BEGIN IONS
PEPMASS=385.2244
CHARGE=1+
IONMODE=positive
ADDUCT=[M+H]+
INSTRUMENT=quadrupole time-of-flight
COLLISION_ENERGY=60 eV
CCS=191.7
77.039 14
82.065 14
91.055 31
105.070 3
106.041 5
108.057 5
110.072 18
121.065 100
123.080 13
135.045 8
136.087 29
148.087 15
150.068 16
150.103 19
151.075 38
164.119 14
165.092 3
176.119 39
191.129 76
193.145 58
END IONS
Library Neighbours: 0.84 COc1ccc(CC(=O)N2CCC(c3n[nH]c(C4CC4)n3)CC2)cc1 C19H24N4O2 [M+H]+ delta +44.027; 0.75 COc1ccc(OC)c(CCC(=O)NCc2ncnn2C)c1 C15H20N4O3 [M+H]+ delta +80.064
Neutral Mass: 384.2161
Formula: C21H28N4O3
Fragments: 193.145 C10H17N4+, 191.129 C10H15N4+, 176.119 C10H14N3+, 151.075 C9H11O2+, 121.065 C8H9O+
Diagnostic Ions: 91.055 = benzyl/tropylium, 77.039 = phenyl
Groups: amide; methoxy; benzene ring; piperidine
Smiles: COc1ccc(OC)c(CCC(=O)N2CCC(c3n[nH]c(C4CC4)n3)CC2)c1
Name: 1-[4-(5-cyclopropyl-1H-1,2,4-triazol-3-yl)piperidin-1-yl]-3-(2,5-dimethoxyphenyl)propan-1-one
